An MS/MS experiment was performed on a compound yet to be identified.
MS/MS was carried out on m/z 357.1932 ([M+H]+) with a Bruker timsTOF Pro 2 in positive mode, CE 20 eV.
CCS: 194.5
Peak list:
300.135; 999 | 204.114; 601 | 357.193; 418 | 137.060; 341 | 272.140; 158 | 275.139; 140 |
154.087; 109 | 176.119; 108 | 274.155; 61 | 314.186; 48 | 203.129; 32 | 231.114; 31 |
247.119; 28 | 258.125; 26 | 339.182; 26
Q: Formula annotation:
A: C19H24N4O3
Q: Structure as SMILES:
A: CCc1oc(C(=O)NC2CC(=O)N(C3CC3)C2c2ccnn2C)cc1C
